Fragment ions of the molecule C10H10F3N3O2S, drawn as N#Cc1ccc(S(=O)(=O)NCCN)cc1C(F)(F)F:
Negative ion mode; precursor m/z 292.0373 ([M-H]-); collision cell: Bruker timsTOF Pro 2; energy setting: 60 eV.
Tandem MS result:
Peak m/z   Rel. Int.  assignment
--------------------------------
63.9619    6          O2S-
64.9705    6          HO2S-
74.0063    6          C2H4NS-
110.0030   12
127.0303   5
130.0096   53         C8HFN-
150.0159   80         C8H2F2N-
151.0240   3
159.0373   6
170.0227   100        C8H3F3N-
185.0347   32
186.0171   55
CCS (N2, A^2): 156.2
